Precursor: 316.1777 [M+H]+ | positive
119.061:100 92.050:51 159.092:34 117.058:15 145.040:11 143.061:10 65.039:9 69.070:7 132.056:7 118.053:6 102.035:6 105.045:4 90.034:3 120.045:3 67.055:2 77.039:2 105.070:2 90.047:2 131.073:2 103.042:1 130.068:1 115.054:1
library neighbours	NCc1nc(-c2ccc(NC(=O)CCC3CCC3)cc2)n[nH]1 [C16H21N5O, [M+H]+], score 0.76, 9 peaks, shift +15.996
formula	C16H21N5O2
smiles	CCC(OC1CCCC1)C(=O)Nc1ccc(-c2nnn[nH]2)cc1
name	2-(cyclopentyloxy)-N-[4-(1H-1,2,3,4-tetrazol-5-yl)phenyl]butanamide
instrument	Bruker timsTOF Pro 2
collision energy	60 eV
ccs	187.2
